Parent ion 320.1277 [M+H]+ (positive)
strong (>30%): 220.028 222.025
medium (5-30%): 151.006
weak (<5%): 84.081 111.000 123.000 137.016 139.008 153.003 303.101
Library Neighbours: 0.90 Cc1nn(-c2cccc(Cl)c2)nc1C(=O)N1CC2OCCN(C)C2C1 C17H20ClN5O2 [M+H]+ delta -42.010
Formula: C15H18ClN5O
Fragments: 220.028 C10H7ClN3O+; 111.000 C6H4Cl+
Name: 1-[2-(3-chlorophenyl)-5-methyl-2H-1,2,3-triazole-4-carbonyl]piperidin-3-amine
Smiles: Cc1nn(-c2cccc(Cl)c2)nc1C(=O)N1CCCC(N)C1
Instrument: Bruker timsTOF Pro 2
Collision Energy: 40 eV
Ccs: 183.2
